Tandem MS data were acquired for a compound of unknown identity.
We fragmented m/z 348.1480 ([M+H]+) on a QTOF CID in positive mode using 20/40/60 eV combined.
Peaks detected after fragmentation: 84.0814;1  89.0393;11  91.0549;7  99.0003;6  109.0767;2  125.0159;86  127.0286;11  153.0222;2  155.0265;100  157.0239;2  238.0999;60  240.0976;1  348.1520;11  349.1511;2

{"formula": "C18H22ClN3O2", "groups": "methoxy; secondary amine; benzene ring; aryl chloride", "smiles": "COc1ccc(Cl)cc1CNC1(c2noc(C3CC3)n2)CCCC1"}
